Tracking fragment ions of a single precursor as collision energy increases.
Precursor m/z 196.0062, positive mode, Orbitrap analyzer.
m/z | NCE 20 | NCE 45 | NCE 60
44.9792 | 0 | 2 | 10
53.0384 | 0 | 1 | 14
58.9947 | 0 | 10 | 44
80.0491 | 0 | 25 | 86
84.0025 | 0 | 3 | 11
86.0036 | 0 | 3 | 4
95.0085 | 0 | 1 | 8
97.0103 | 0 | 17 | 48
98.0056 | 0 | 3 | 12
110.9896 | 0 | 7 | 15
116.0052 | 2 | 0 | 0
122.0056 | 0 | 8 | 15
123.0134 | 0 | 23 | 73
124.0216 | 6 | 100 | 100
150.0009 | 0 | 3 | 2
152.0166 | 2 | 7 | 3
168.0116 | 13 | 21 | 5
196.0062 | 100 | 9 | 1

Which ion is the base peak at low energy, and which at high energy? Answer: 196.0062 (C8H6NO3S+) and 124.0216 (C6H6NS+), respectively.
Which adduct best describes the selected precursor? [M+H]+. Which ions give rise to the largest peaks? 168.0116 C7H6NO2S+, 124.0216 C6H6NS+, 123.0134 C6H5NS+, 122.0056 C6H4NS+. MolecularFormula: C8H5NO3S. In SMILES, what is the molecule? O=C(O)c1cnc(-c2ccoc2)s1.
